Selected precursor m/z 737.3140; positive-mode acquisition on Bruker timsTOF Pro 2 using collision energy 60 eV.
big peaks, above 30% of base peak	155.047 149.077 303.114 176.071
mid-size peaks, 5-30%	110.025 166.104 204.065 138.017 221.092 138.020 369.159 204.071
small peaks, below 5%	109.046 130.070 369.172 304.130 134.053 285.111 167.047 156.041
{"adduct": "[2M+H]+", "formula": "C21H21FN2O3", "fragments": "303.114 C16H16FN2O3+, 221.092 C11H13N2O3+, 204.065 C11H10NO3+, 176.071 C10H10NO2+", "groups": "amide; imide; benzene ring; aryl fluoride", "smiles": "O=C(CN1C(=O)C2C3C=CC(C3)C2C1=O)NCC1(c2cccc(F)c2)CC1"}
